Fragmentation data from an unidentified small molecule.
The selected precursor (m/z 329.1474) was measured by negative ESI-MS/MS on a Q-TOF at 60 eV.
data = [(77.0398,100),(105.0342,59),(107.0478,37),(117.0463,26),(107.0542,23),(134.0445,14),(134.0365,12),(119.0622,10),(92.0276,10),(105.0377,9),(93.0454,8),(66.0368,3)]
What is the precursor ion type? [M-H]-
Enter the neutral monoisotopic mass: 330.1555
Deduce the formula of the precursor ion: C16H20F3N2O2-
Determine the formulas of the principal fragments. 134.0365 C8H6O2-; 105.0342 C7H5O-; 77.0398 C6H5-
Propose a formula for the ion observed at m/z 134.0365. C8H6O2-
Interpret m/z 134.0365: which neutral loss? C8H14F3N2
Give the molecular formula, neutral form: C16H21F3N2O2
Calc. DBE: 6
Annotated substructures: amide, phenol, tertiary amine, benzene ring, piperazine, trifluoromethyl
Proposed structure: CC1(C)CN(CC(F)(F)F)CCN1C(=O)Cc1ccc(O)cc1
